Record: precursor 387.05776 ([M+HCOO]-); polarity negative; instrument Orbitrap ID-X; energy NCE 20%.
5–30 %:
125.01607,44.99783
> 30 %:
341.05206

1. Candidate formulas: C12H14ClF3N2O4 (+0.4 ppm), C18H15ClN2OS (+0.6 ppm), C9H11FN10S2 (+0.6 ppm), C8H7F5N8O2 (-4.8 ppm); 59 CHNOPSFCl formulas within 5 ppm
2. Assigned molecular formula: C18H15ClN2OS
3. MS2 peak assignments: 341.05206 C18H14ClN2OS-, 125.01607 C7H6Cl-
4. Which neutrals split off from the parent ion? CH2O2 (formic acid from the adduct) to 341.05206
5. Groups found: amide, benzene ring, thiazole, aryl chloride
6. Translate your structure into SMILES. Cc1nc(-c2cccc(NC(=O)Cc3ccc(Cl)cc3)c2)cs1
